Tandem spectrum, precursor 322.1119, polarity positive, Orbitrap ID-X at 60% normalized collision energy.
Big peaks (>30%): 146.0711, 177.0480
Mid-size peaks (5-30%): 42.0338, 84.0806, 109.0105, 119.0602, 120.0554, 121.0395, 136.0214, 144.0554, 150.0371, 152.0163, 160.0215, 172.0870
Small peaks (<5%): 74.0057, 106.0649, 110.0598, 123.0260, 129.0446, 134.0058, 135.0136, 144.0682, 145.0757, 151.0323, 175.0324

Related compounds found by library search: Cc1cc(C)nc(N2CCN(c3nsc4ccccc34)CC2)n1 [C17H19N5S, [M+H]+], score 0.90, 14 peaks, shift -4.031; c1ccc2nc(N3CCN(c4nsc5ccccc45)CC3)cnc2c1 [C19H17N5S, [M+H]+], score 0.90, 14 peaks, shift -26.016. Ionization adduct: [M+H]+. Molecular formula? C17H15N5S. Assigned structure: N#Cc1cccc(N2CCN(c3nsc4ccccc34)CC2)n1. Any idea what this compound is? 6-[4-(1,2-benzothiazol-3-yl)piperazin-1-yl]pyridine-2-carbonitrile.
